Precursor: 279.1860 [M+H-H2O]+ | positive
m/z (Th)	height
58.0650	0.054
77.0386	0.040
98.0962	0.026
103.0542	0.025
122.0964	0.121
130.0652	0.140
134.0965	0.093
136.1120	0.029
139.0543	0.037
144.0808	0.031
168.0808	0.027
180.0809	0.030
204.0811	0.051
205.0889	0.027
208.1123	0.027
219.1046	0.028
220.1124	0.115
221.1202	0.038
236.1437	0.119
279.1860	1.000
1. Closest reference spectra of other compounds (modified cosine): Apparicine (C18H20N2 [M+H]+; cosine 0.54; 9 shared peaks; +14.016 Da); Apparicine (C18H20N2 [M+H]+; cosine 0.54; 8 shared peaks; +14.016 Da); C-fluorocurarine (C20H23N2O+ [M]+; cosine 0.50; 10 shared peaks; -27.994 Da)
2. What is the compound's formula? C19H24N2O
3. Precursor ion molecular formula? C19H23N2+
4. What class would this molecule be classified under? Eburnan-type alkaloids
5. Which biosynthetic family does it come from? Alkaloids > Tryptophan alkaloids > Aspidosperma type
6. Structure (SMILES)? CCC12CCCN3CCc4c(n(c5ccccc45)C(O)C1)C32
7. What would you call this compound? 14-Isoeburnamine
8. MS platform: Orbitrap ID-X, MSn scans merged into one pseudo-MS2
9. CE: NCE 20/40/60 merged
